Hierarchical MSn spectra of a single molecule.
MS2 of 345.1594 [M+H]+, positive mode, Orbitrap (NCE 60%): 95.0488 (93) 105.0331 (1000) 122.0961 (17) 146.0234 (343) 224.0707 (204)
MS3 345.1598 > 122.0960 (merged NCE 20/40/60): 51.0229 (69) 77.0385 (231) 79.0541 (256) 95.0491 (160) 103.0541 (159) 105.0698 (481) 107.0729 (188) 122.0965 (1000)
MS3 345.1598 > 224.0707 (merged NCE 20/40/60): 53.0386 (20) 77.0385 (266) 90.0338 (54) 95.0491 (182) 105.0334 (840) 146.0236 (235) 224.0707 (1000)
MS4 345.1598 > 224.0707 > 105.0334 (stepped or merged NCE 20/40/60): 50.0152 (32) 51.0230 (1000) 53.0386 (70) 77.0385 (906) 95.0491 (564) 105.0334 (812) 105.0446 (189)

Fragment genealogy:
C22H21N2O2+ -(C14H9NO2)-> C8H12N+
C22H21N2O2+ -(C8H11N)-> C14H10NO2+ -(C7H5NO)-> C7H5O+
{"formula": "C22H20N2O2", "name": "2-benzamido-N-(2,6-dimethylphenyl)benzamide", "smiles": "Cc1cccc(C)c1NC(=O)c1ccccc1NC(=O)c1ccccc1"}
